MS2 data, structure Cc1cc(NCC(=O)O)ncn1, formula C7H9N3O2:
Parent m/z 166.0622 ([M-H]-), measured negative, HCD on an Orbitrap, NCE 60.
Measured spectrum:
MODERATE [5–30 %]: m/z 41.0141 / 65.0140
MAJOR [> 30 %]: m/z 93.0452 [C5H5N2-] / 106.0405 [C5H4N3-]
